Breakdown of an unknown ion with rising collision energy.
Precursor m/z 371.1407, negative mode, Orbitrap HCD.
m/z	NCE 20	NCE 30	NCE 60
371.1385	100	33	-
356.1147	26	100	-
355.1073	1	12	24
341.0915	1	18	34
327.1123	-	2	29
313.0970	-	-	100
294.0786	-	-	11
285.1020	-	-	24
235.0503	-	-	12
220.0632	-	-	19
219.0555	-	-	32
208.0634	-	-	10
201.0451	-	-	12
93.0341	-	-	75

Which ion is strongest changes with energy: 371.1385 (C23H19N2O3-) at the low end, 313.0970 (C20H13N2O2-) at the high end.
Q: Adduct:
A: [M-H]-
Q: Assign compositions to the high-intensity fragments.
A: 356.1147 C22H16N2O3-, 355.1073 C22H15N2O3-, 341.0915 C21H13N2O3-, 327.1123 C21H15N2O2-, 313.0970 C20H13N2O2-, 294.0786 C20H10N2O-, 93.0341 C6H5O-
Q: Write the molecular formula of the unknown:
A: C23H20N2O3
Q: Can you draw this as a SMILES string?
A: COc1cc2nccc(Nc3cccc(Oc4ccccc4)c3)c2cc1OC
